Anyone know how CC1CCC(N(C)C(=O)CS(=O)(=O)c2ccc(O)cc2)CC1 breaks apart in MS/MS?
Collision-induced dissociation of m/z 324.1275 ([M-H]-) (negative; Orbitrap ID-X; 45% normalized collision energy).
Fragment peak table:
30-100%: 108.021 155.988 [C6H4O3S-]
5-30%: 92.026 [C6H4O-] 79.957 [O3S-]
0-5%: 95.013
